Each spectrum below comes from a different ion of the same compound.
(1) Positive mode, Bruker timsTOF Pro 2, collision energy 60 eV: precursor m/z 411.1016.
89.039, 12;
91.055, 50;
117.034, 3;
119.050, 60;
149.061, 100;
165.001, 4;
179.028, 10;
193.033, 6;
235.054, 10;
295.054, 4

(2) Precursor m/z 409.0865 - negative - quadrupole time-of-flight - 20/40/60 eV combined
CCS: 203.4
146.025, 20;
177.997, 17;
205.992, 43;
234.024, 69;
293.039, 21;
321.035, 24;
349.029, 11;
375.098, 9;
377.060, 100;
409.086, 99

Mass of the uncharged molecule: 410.0943 from 411.1016 as [M+H]+, 410.0938 from 409.0865 as [M-H]-.
Question: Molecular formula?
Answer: C21H18N2O5S
Question: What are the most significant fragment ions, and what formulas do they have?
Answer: from the [M+H]+ precursor, 179.028 C8H7N2OS+; 149.061 C9H9O2+; 119.050 C8H7O+; 91.055 C7H7+; 89.039 C7H5+
Question: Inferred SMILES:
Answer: COC(=O)Cc1ccccc1C(=O)Nc1nc(-c2ccc3c(c2)OCCO3)cs1
